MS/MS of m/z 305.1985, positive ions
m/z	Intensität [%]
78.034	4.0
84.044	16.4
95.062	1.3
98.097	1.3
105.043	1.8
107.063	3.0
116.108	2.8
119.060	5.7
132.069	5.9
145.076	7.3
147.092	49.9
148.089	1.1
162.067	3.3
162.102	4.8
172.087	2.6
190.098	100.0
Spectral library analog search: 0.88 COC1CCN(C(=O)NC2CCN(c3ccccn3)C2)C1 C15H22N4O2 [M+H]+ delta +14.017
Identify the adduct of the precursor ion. [M+H]+
Neutral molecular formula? C16H24N4O2
Ion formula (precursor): C16H25N4O2+
Main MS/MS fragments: 190.098 C10H12N3O+; 162.102 C9H12N3+; 147.092 C9H11N2+; 145.076 C9H9N2+; 132.069 C8H8N2+; 119.060 C7H7N2+; 84.044 C4H6NO+; 78.034 C5H4N+
Structure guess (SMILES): CC1CN(C(=O)NC2CCN(c3ccccn3)C2)C(C)CO1
MS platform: Bruker timsTOF Pro 2
Energy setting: 40 eV
Collision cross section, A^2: 174.9
